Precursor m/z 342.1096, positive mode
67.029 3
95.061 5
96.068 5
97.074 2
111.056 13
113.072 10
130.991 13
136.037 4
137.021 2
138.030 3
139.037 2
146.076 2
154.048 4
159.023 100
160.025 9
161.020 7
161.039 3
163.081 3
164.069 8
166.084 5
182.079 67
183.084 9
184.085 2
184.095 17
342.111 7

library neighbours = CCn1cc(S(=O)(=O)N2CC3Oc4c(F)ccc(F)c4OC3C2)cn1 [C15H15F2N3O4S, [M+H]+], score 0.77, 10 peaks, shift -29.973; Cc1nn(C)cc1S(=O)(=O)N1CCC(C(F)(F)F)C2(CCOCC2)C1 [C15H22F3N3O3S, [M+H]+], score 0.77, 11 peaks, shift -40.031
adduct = [M+H]+
formula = C12H18F3N3O3S
fragments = 184.095 C7H13F3NO+, 182.079 C7H11F3NO+, 166.084 C7H11F3N+, 154.048 C5H7F3NO+, 136.037 C5H5F3N+, 130.991 C3H3N2O2S+, 96.068 C5H8N2+
smiles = CCn1cc(S(=O)(=O)N2CCC(C(O)C(F)(F)F)CC2)cn1
name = 1-{1-[(1-ethyl-1H-pyrazol-4-yl)sulfonyl]piperidin-4-yl}-2,2,2-trifluoroethan-1-ol
instrument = Bruker timsTOF Pro 2
collision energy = 40 eV
ccs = 170.6
